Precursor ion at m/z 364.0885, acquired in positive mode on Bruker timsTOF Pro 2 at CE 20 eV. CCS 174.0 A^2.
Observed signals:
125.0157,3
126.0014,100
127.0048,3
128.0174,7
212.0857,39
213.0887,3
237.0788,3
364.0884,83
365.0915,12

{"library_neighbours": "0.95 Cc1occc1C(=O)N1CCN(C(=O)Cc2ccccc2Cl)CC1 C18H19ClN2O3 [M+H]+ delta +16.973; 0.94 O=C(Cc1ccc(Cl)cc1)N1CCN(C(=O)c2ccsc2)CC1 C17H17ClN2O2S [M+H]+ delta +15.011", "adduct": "[M+H]+", "candidate_formulas": "C17H18ClN3O2S (+1.1 ppm), C14H19ClFN3O3S (-2.1 ppm), C13H16F3N5S2 (+3.6 ppm), C14H22ClN3O2S2 (-8.2 ppm); 116 CHNOPSFCl formulas within 10 ppm", "formula": "C17H18ClN3O2S", "fragments": "212.0857 C9H14N3OS+; 128.0174 C5H6NOS+; 126.0014 C5H4NOS+", "diagnostic_ions": "125.0157 = chlorobenzyl", "groups": "amide; benzene ring; piperazine; aryl chloride", "smiles": "Cc1nscc1C(=O)N1CCN(C(=O)Cc2cccc(Cl)c2)CC1", "name": "2-(3-chlorophenyl)-1-[4-(3-methyl-1,2-thiazole-4-carbonyl)piperazin-1-yl]ethan-1-one"}
